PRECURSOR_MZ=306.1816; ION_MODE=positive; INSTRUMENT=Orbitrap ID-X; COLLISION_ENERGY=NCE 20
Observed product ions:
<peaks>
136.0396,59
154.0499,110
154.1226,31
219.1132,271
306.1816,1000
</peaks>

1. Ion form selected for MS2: [M+H]+
2. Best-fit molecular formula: C16H23N3O3
3. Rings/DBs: 7
4. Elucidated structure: Cn1cccc(C(=O)NCC2(N3CCOCC3)CCC2)c1=O
5. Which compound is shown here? 1-methyl-N-{[1-(morpholin-4-yl)cyclobutyl]methyl}-2-oxo-1,2-dihydropyridine-3-carboxamide
